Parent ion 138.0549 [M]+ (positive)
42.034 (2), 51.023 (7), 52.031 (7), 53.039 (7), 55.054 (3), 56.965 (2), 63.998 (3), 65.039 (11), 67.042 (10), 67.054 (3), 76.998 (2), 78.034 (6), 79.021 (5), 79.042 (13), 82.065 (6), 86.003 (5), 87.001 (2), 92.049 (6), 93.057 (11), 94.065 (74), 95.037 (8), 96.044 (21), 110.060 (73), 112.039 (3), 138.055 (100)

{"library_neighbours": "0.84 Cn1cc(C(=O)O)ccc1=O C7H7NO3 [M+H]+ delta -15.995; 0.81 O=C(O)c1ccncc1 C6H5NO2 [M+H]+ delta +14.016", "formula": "C7H8NO2+", "fragments": "110.060 C6H8NO+; 96.044 C5H6NO+; 95.037 C5H5NO+; 94.065 C6H8N+; 93.057 C6H7N+; 92.049 C6H6N+; 79.042 C5H5N+; 78.034 C5H4N+", "np_class": "Alkaloids / Nicotinic acid alkaloids / Pyridine alkaloids", "smiles": "C[n+]1cccc(C(=O)O)c1", "name": "Trigonelline", "reported_from": "Coffea arabica, Schumanniophyton magnificum, Pisum sativum, Trigonella foenum-graecum, among others", "instrument": "Orbitrap ID-X, MSn scans merged into one pseudo-MS2", "collision_energy": "merged NCE 20/40/45/60"}
